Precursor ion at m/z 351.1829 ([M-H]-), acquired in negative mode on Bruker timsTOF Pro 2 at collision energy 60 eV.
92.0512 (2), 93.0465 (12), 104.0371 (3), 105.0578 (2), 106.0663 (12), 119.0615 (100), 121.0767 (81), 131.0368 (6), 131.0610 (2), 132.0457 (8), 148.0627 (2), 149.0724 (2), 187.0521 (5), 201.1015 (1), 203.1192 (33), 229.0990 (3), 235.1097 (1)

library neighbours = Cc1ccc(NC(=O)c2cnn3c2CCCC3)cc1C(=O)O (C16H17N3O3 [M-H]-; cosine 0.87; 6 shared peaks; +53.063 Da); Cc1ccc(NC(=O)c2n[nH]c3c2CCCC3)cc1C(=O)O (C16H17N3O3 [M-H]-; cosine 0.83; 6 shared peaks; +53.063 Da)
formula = C20H24N4O2
fragments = 203.1192 C12H15N2O-; 121.0767 C7H9N2-; 119.0615 C7H7N2-; 106.0663 C7H8N-; 93.0465 C5H5N2-
smiles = Cc1ccc(C(=O)NCC2CC2)cc1NC(=O)c1cnn2c1CCCC2
name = N-{5-[(cyclopropylmethyl)carbamoyl]-2-methylphenyl}-4H,5H,6H,7H-pyrazolo[1,5-a]pyridine-3-carboxamide
